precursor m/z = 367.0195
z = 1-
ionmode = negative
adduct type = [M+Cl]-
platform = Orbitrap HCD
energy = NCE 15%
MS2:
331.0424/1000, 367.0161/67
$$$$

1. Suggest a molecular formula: C15H13ClN4OS
2. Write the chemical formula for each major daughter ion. 331.0424 C15H12ClN4OS-
3. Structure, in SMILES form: Cn1nc(-c2ccncc2)cc1CNC(=O)c1ccc(Cl)s1
